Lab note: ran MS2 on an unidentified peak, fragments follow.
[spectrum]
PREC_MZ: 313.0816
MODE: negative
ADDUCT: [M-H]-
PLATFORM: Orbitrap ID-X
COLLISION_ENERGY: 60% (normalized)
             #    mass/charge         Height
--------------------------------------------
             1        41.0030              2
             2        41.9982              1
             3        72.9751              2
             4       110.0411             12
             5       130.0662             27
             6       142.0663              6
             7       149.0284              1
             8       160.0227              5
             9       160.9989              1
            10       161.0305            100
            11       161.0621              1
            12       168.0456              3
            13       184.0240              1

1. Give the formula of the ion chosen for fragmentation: C17H14FN2OS-
2. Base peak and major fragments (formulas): 161.0305 C9H7NS-; 130.0662 C9H8N-; 110.0411 C6H5FN-
3. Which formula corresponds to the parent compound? C17H15FN2OS
4. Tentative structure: Cc1[nH]c2ccccc2c1SCC(=O)Nc1ccc(F)cc1
